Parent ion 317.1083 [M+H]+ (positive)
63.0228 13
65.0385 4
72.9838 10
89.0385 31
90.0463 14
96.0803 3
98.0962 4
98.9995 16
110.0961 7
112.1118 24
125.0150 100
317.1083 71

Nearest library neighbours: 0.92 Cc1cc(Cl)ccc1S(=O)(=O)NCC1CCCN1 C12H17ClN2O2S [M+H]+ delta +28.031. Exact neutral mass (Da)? 316.1012. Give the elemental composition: C14H21ClN2O2S. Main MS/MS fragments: 125.0150 C7H6Cl+, 112.1118 C7H14N+, 90.0463 C7H6+, 89.0385 C7H5+, 63.0228 C5H3+. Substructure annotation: tertiary amine; sulfonamide; benzene ring; piperidine; aryl chloride. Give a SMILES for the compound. CN1CCC(CNS(=O)(=O)Cc2ccccc2Cl)CC1. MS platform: Orbitrap ID-X, MSn scans merged into one pseudo-MS2. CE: NCE 20/40/45/60 merged.
